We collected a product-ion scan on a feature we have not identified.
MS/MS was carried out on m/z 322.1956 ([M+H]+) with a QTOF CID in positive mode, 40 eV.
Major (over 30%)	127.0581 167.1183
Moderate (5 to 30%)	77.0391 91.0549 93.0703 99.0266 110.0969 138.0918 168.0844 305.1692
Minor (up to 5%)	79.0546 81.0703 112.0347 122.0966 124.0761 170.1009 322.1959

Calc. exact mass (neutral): 321.1875
Fragment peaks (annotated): 168.0844 C9H14NS+, 167.1183 C9H15N2O+, 93.0703 C7H9+
Deduce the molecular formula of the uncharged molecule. C17H27N3OS
Note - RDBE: 6
Tentative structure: Cc1nc(CN2CC3CCCC3(C(N)=O)C2)sc1C(C)(C)C
